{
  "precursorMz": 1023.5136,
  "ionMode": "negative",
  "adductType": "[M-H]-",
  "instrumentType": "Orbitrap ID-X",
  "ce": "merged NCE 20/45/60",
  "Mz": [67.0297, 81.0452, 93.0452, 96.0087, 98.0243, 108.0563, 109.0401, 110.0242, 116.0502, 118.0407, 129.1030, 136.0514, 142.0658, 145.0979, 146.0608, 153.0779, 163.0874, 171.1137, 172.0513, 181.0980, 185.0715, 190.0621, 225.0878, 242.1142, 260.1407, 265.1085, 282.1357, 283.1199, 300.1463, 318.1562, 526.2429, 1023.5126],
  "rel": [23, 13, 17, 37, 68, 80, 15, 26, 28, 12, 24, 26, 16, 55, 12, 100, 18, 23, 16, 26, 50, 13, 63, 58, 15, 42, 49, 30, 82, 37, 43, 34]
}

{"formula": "C50H68N14O10", "smiles": "CCCCC(NC(C)=O)C(=O)NC1CC(=O)NCCCCC(C(=O)O)NC(=O)C(Cc2c[nH]c3ccccc23)NC(=O)C(CCCN=C(N)N)NC(=O)C(Cc2ccccc2)NC(=O)C(Cc2cnc[nH]2)NC1=O", "name": "Bremelanotide"}
